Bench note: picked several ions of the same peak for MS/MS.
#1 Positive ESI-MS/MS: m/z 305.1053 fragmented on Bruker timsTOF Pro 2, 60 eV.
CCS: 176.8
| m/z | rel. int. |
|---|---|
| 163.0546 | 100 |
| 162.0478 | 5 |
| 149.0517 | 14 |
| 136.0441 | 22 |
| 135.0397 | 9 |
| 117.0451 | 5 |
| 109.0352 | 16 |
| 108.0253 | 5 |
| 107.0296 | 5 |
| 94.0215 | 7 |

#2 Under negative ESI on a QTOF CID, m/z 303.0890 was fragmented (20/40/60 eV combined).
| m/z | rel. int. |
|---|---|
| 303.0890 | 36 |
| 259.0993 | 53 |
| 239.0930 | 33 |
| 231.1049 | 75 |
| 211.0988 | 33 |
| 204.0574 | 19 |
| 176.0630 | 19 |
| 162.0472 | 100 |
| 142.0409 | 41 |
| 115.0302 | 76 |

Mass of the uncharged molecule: 304.0980 from 305.1053 as [M+H]+; 304.0963 from 303.0890 as [M-H]-.
FORMULA	C14H13FN4O3
FRAGMENTS	from the [M-H]- precursor, 259.0993 C13H12FN4O-; 231.1049 C12H12FN4-; 211.0988 C12H11N4-; 162.0472 C8H5FN3-; 142.0409 C8H4N3-
SMILES	O=C(O)CN(C(=O)c1ccc(-n2cncn2)c(F)c1)C1CC1
